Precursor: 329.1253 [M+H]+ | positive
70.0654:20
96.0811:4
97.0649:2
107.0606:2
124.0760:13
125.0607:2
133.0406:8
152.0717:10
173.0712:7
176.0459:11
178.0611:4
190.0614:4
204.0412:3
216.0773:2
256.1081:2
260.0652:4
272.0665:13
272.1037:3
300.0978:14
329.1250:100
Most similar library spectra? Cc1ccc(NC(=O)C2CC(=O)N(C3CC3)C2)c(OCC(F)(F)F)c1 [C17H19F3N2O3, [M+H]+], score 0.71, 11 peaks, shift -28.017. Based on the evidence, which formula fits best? C16H16N4O4. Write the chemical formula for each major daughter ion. 300.0978 C15H14N3O4+; 272.0665 C13H10N3O4+; 176.0459 C8H6N3O2+; 124.0760 C7H10NO+; 70.0654 C4H8N+. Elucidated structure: O=C(Nc1ccc(-c2noc(=O)[nH]2)cc1)C1CC(=O)N(C2CC2)C1. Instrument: Bruker timsTOF Pro 2. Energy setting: stepped 20/40/60 eV. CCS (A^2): 190.5.
